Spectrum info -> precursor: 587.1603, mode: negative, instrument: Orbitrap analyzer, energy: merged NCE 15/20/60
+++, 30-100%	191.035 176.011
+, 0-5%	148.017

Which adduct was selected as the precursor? [M+HCOO]-. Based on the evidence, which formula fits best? C24H30O14. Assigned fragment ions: 191.035 C10H7O4-, 176.011 C9H4O4-, 148.017 C8H4O3-. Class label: Coumarins and derivatives / Coumarin glycosides. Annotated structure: O1C(C)C(O)C(O)C(O)C1OCC1OC(Oc2cc3oc(=O)ccc3cc2OC)C(O)C(OC(C)=O)C1O.
